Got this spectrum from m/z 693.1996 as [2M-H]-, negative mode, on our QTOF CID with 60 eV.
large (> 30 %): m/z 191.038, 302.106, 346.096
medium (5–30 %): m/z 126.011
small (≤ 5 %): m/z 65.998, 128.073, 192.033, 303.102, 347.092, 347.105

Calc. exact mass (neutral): 347.1037
What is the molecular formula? C17H18ClN3O3
Inferred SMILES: Cc1c(C(=O)N2CCCC(C(=O)O)C2)cnn1-c1cccc(Cl)c1
